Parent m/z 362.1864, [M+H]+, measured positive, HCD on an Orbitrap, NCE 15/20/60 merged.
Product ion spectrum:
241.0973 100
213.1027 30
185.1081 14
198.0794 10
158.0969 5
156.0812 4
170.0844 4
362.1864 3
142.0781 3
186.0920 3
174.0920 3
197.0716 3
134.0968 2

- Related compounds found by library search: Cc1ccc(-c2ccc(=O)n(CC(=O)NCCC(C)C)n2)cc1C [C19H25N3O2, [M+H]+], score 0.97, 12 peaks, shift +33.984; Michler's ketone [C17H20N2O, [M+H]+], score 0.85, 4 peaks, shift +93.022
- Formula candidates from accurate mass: C22H23N3O2 (+0.3 ppm), C9H22F3N9O3 (-1.8 ppm), C10H26F2N7O3P (-3.2 ppm); 28 CHNOPSFCl formulas within 5 ppm
- So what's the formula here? C22H23N3O2
- The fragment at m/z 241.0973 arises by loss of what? C8H11N
- Deduced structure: CCN(C(=O)Cn1nc(-c2ccc(C)c(C)c2)ccc1=O)c1ccccc1
